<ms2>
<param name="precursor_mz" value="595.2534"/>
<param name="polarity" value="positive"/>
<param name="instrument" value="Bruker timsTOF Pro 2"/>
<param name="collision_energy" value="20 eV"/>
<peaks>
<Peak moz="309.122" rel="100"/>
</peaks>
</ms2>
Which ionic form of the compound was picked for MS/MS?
[2M+Na]+
Elemental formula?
C16H18N2O3
Q: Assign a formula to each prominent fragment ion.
309.122 C16H18N2NaO3+
